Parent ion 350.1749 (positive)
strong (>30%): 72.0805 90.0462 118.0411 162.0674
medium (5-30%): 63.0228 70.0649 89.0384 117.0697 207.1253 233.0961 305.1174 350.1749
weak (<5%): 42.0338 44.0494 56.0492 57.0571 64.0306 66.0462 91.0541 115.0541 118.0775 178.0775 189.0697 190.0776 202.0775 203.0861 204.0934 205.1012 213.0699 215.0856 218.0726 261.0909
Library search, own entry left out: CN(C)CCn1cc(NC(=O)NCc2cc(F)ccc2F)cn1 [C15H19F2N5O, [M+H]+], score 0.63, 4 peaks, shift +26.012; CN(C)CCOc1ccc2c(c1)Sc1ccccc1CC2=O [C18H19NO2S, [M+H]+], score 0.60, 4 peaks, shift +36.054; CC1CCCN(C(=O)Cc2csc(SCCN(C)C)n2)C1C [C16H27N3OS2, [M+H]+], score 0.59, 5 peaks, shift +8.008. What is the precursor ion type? [M+H]+. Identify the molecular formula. C22H23NO3. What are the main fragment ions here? 162.0674 C10H10O2+; 118.0411 C8H6O+; 72.0805 C4H10N+. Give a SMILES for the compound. CN(C)CCOC(=O)c1ccc(COc2cccc3ccccc23)cc1. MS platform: Orbitrap ID-X, MSn scans merged into one pseudo-MS2. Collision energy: merged NCE 20/30/40/60.
